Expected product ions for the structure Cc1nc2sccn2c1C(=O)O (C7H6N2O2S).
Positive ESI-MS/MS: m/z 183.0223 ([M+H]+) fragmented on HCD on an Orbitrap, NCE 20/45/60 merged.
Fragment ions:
strong (>30%): 183.022 [C7H7N2O2S+]
medium (5-30%): 95.060 139.032 [C6H7N2S+] 58.995 137.017 [C6H5N2S+]
weak (<5%): 112.021 68.049 71.990
